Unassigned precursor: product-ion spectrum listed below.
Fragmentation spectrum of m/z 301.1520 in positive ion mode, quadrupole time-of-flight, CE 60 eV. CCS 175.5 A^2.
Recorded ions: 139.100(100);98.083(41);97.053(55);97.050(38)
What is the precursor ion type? [M+Na]+
Assign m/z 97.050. C3H8NNaO+
Which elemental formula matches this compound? C15H22N2O3
What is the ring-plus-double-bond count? 6
Resolved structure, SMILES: CCOC1CC(O)(CNC(=O)c2ccccn2)C1(C)C
Name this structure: N-[(3-ethoxy-1-hydroxy-2,2-dimethylcyclobutyl)methyl]pyridine-2-carboxamide
